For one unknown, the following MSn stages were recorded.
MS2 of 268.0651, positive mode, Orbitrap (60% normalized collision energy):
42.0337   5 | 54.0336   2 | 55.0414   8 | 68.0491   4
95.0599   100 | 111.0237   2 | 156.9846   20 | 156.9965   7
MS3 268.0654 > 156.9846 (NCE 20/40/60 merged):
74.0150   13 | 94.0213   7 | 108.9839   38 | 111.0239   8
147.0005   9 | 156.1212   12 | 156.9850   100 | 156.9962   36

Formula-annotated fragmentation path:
C12H12ClFN3O+ -(C5H9N3)-> C7H3ClFO+
Question: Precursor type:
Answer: [M+H]+
Question: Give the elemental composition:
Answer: C12H11ClFN3O
Question: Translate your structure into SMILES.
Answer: Cn1ccc(CNC(=O)c2ccc(F)cc2Cl)n1
